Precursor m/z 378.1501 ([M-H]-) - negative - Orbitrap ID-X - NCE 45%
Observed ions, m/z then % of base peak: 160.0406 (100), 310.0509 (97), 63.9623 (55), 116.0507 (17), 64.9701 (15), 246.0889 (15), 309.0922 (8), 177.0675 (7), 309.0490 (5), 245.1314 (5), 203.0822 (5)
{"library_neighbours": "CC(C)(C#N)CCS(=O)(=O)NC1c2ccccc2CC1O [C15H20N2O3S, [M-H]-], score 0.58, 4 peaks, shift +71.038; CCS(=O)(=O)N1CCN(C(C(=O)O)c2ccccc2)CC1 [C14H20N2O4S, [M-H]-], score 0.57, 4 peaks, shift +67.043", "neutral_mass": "379.1566", "formula": "C18H25N3O4S", "precursor_ion": "C18H24N3O4S-", "fragments": "160.0406 C9H6NO2-; 116.0507 C8H6N-; 63.9623 O2S-", "name": "N-(2-(4-(1,1-dioxidotetrahydro-2H-thiopyran-4-yl)piperazin-1-yl)-2-oxoethyl)benzamide", "smiles": "O=C(NCC(=O)N1CCN(C2CCS(=O)(=O)CC2)CC1)c1ccccc1"}
